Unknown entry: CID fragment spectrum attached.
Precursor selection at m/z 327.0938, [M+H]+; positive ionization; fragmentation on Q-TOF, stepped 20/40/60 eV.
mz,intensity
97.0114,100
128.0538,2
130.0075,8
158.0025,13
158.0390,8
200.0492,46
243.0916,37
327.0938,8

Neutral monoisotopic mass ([M+H]+): 327.0938 - 1.0073 = 326.0865 Da
Accurate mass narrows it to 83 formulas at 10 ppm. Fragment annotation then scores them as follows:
C10H16F2N4O4S +1.5 ppm, 100%
C13H18N4O2S2 -1.8 ppm, 100%
C9H18ClF3N2O5 +2.7 ppm, 100%
C8H18F3N2O6P +3.3 ppm, 100%
C14H19N2O3PS +3.4 ppm, 100%
Although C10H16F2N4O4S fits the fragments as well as C13H18N4O2S2 does, the formula is C13H18N4O2S2 (-1.8 ppm, RDBE 7).
MS2 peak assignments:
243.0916 C9H15N4O2S+, loss of C4H4S
200.0492 C7H10N3O2S+, loss of C6H9NS
158.0390 C5H8N3OS+, loss of C8H11NOS
158.0025 C4H4N3O2S+, loss of C9H15NS
130.0075 C3H4N3OS+, loss of C10H15NOS
97.0114 C5H5S+, loss of C8H14N4O2S
Substructures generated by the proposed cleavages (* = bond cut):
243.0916 *CN(C)C(=O)CSc1nnc(O)n1CCC
200.0492 *C(=O)CSc1nnc(O)n1CCC
158.0390 *Sc1nnc(O)n1CCC
158.0025 *C(=O)CSc1nnc(O)n1*
Structure: CCCn1c(O)nnc1SCC(=O)N(C)Cc1cccs1 (C13H18N4O2S2).
